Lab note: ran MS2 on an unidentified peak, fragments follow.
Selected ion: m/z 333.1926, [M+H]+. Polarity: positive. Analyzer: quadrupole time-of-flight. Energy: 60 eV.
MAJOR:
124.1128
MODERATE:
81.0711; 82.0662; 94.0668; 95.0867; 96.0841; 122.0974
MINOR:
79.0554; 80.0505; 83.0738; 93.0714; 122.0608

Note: [M+H]+ assumed; M = 333.1926 - 1.0073 = 332.1853 Da.
Elemental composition C17H24N4O3 (+1.5 ppm, RDBE 8), picked from 25 formulas within 10 ppm.
The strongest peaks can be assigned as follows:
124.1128 C8H14N+, loss of C9H11N3O3
122.0974 C8H12N+, loss of C9H13N3O3
95.0867 C7H11+, loss of C10H14N4O3
94.0668 C6H8N+, loss of C11H17N3O3
82.0662 C5H8N+, loss of C12H17N3O3
81.0711 C6H9+, loss of C11H16N4O3
79.0554 C6H7+, loss of C11H18N4O3
Bond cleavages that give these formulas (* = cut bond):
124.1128 *C12CCCCC1NCC2
122.0974 *C12CCCCC1NCC2
The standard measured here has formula C17H24N4O3 and structure c1(=O)[nH]c(=O)c(CNC(=O)C23CCCCC2NCC3)cn1C1CC1.
